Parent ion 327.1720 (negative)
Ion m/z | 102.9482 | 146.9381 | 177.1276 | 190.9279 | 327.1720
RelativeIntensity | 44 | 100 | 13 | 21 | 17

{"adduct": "[M-H]-", "neutral_mass": "328.1787", "candidate_formulas": "C16H25FN2O4 (-1.7 ppm), C19H24N2O3 (+1.8 ppm), C9H25FN8O2S (-3.8 ppm); 19 CHNOPSFCl formulas within 5 ppm", "formula": "C19H24N2O3", "instrument": "Orbitrap ID-X", "collision_energy": "NCE 30%"}
